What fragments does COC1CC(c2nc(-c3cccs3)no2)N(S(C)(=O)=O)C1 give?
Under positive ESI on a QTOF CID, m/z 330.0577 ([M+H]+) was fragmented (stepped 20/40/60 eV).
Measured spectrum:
mass/charge: 178.0535 251.0728 146.0275 68.0498 100.0761 124.0094 96.9988 82.0659 148.0425 99.0684 78.9855
Intensity: 100 96 68 46 37 15 4 3 3 3 2
